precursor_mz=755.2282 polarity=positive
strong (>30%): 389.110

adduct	[2M+Na]+
formula	C18H17F3N2O3
instrument	Bruker timsTOF Pro 2
collision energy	stepped 20/40/60 eV
ccs	264.7
